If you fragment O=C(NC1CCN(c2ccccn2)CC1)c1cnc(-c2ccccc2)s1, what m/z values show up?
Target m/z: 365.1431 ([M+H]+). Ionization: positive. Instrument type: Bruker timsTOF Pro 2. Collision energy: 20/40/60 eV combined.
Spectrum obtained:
(78.0340;13) <C5H4N+>
(107.0609;80) <C6H7N2+>
(116.0499;4) <C8H6N+>
(133.0111;2)
(133.0767;15) <C8H9N2+>
(159.0924;2) <C10H11N2+>
(160.0223;60) <C9H6NS+>
(161.1080;30) <C10H13N2+>
(162.0250;6) <C8H6N2S+>
(188.0170;28) <C10H6NOS+>
(365.1441;100) <C20H21N4OS+>
